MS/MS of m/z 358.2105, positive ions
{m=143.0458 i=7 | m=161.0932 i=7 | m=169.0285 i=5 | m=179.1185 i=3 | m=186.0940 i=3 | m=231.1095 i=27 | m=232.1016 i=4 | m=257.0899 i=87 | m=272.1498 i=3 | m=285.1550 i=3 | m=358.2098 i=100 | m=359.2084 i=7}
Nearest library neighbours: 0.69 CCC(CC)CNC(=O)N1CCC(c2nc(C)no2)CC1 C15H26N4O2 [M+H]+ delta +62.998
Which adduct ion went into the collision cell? [M+Na]+
So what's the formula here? C18H29N3O3
Major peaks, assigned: 257.0899 C12H14N2NaO3+; 231.1095 C11H16N2NaO2+; 179.1185 C10H15N2O+
Annotated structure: CCC(NC(=O)NCc1cccc(OCC(=O)N(C)C)c1)C(C)C
Title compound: N,N-dimethyl-2-[3-({[(2-methylpentan-3-yl)carbamoyl]amino}methyl)phenoxy]acetamide
Which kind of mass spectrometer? Bruker timsTOF Pro 2
Collision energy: 40 eV
CCS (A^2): 187.6
